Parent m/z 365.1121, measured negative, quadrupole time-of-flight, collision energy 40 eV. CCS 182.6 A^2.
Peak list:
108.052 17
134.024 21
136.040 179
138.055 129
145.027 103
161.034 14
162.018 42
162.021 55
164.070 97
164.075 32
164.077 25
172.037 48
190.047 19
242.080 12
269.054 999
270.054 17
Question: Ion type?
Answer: [M-H]-
Question: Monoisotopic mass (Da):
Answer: 366.1191
Question: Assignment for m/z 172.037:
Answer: C8H5F3N-
Question: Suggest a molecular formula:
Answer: C18H17F3N2O3
Question: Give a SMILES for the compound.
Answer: O=C(NCc1cccc(C(F)(F)F)c1)C1CCCN1C(=O)c1ccco1
